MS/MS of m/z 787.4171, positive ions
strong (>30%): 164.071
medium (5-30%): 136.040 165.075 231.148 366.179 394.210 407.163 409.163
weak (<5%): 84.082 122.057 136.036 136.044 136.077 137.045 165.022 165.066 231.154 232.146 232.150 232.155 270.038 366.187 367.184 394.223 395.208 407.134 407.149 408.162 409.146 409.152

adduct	[2M+H]+
formula	C23H27N3O3
fragments	231.148 C14H19N2O+; 164.071 C9H10NO2+; 136.077 C8H10NO+; 136.040 C7H6NO2+
smiles	CCOc1nc(C)ccc1C(=O)N1CCC(c2c[nH]c3ccc(OC)cc23)CC1
instrument	Bruker timsTOF Pro 2
collision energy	60 eV
ccs	290.5
